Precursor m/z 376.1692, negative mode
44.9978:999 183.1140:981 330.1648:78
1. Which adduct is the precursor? [M+HCOO]-
2. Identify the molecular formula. C15H23F2N3O3
3. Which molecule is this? rac-(3aR,7aR)-N2-(3,3-difluorocyclopentyl)-N7a-methyl-octahydropyrano[3,4-c]pyrrole-2,7a-dicarboxamide
4. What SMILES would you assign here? CNC(=O)C12CCOCC1CN(C(=O)NC1CCC(F)(F)C1)C2
5. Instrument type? Orbitrap ID-X
6. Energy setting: 30% (normalized)
